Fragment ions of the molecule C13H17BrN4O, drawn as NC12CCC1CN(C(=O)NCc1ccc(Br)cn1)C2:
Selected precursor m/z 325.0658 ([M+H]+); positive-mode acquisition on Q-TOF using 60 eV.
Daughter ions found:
- +++ (>30%): 169.961 [C6H5BrN+]
- ++ (5-30%): 142.950; 91.042 [C6H5N+]; 90.035 [C6H4N+]; 97.040 [C4H5N2O+]; 79.055 [C6H7+]; 77.039 [C6H5+]; 96.082 [C6H10N+]
CCS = 169.2
